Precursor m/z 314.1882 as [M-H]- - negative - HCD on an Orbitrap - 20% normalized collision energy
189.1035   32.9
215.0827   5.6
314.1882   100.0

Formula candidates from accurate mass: C11H25N9S (+0.4 ppm), C9H27FN7O2P (+2.2 ppm), C18H25N3O2 (+2.5 ppm), C8H23F2N9O2 (+3.8 ppm); 12 CHNOPSFCl formulas within 5 ppm
Q: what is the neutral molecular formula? C18H25N3O2
Exercise: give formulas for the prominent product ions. 215.0827 C12H11N2O2-; 189.1035 C11H13N2O-
Functional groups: amide; urea; benzene ring
Propose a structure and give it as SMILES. Cc1ccc(NC(=O)NC2CCCCC2)cc1NC(=O)C1CC1
